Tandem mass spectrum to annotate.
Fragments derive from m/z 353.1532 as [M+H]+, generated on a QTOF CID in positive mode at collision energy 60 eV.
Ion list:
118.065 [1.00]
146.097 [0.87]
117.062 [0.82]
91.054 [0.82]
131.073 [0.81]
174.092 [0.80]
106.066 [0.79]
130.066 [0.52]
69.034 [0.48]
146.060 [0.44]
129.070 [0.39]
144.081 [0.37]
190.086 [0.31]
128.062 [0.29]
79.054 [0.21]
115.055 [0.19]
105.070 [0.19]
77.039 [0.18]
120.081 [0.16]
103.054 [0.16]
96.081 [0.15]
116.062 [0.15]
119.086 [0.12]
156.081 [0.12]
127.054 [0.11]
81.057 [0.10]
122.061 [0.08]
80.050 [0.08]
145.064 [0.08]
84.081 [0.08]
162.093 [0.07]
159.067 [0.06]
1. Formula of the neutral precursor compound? C17H24N2O4S
2. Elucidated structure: Cc1cc(N2CCCC2=O)ccc1S(=O)(=O)N1CC(C)C(CO)C1
